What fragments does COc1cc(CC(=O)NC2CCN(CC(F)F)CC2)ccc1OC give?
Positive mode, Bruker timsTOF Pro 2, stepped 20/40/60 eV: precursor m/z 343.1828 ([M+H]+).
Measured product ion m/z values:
90.047;2
91.055;3
92.031;4
94.047;8
106.043;2
107.050;14
120.063;8
135.045;5
136.052;3
146.079;3
148.094;69
151.076;82
165.121;11
262.144;7
343.183;100
CCS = 183.7
